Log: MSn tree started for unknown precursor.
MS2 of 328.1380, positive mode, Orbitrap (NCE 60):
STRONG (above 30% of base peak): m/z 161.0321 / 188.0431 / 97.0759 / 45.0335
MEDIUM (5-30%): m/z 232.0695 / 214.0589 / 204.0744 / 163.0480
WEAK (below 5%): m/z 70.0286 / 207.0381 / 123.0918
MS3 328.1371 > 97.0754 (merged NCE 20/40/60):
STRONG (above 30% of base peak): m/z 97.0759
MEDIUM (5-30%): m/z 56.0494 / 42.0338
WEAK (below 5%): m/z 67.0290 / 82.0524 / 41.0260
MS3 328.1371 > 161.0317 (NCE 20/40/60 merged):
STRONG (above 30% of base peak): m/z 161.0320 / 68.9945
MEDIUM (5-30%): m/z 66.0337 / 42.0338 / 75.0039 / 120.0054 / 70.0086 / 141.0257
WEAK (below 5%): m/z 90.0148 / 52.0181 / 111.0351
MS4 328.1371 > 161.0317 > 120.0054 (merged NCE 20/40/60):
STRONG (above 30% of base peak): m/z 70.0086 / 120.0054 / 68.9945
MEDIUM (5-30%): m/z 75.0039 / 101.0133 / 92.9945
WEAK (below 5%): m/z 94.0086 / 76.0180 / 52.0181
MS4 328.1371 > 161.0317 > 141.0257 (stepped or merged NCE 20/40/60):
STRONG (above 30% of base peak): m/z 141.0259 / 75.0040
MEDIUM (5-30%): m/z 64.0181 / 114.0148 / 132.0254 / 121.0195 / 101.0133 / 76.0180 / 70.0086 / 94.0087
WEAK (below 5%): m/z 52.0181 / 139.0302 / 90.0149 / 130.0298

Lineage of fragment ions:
C14H17F3N5O+ -(C9H8F3N3O)-> C5H9N2+
C14H17F3N5O+ -(C8H13N3O)-> C6H4F3N2+ -(C2H3N)-> C4HF3N+
C14H17F3N5O+ -(C8H13N3O)-> C6H4F3N2+ -(FH)-> C6H3F2N2+
1. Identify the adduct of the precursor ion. [M+H]+
2. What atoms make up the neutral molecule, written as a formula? C14H16F3N5O
3. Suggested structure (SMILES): Cc1cc(C)n(CCNC(=O)c2cc(C(F)(F)F)nc(C)n2)n1
